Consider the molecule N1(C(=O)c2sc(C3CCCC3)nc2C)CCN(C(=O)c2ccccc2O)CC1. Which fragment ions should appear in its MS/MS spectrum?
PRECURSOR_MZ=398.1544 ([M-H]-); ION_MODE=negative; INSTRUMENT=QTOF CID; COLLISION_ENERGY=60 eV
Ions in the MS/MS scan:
m/z | rel. int. [%] | Ion
:--- | :--- | :---
70.997 | 54 | 
93.035 | 100 | C6H5O-
118.029 | 2 | C7H4NO-
135.045 | 11 | C8H7O2-
145.028 | 2 | C9H5O2-
162.056 | 59 | C9H8NO2-
166.070 | 6 | C9H12NS-
